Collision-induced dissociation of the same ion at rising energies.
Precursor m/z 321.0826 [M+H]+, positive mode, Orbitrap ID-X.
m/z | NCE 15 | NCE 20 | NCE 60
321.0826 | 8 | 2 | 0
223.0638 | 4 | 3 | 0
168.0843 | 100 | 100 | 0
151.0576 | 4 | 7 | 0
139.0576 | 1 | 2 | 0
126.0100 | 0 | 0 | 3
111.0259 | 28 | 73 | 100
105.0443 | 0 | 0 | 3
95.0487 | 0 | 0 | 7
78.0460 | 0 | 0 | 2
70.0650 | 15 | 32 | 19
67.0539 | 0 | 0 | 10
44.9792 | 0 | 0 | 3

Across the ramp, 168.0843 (C9H14NS+) is the base peak at the low end and 111.0259 (C6H7S+) at the high end.
1. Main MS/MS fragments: 168.0843 C9H14NS+; 111.0259 C6H7S+; 70.0650 C4H8N+
2. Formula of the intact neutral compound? C16H17ClN2OS
3. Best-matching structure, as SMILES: c1(CCN(C(=O)Nc2ccccc2Cl)C2CC2)cccs1
